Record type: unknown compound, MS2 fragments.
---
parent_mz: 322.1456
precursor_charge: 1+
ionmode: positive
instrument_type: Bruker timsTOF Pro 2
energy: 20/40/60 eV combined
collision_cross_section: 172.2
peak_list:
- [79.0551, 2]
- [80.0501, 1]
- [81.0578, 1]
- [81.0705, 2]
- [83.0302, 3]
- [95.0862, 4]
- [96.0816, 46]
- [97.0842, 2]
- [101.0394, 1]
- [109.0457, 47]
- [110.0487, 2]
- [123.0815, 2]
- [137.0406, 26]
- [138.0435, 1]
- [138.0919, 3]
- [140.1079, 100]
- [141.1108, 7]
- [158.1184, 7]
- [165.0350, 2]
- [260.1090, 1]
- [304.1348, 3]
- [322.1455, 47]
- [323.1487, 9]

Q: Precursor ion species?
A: [M+H]+
Q: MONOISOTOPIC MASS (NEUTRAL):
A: 321.1376
Q: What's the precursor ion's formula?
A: C17H21FNO4+
Q: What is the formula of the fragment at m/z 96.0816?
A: C6H10N+
Q: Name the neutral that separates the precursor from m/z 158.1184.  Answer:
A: C9H5FO2
Q: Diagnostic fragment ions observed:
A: 109.0457 = fluorobenzyl
Q: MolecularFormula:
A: C17H20FNO4
Q: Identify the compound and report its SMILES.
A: O=C(O)CCC1CCCN(C(=O)C2Cc3cc(F)ccc3O2)C1
